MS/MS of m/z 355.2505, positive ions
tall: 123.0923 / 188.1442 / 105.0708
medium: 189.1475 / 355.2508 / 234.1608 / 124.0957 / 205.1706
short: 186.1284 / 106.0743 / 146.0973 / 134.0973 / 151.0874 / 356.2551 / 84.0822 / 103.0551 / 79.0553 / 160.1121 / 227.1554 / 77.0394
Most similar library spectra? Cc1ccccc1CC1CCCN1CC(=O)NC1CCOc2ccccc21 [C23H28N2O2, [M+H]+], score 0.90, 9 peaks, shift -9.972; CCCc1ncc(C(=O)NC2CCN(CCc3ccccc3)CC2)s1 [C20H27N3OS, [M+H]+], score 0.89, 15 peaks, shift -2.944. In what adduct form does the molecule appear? [M+H]+. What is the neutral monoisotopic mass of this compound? 354.2420. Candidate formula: C21H30N4O. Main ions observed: 234.1608 C13H20N3O+; 205.1706 C13H21N2+; 188.1442 C13H18N+; 123.0923 C7H11N2+; 105.0708 C8H9+. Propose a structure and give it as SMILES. Cc1n[nH]c(C)c1C(C)C(=O)NC1CCN(CCc2ccccc2)CC1. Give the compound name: 2-(3,5-dimethyl-1H-pyrazol-4-yl)-N-[1-(2-phenylethyl)piperidin-4-yl]propanamide. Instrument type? Bruker timsTOF Pro 2. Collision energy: 40 eV. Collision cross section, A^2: 189.5.
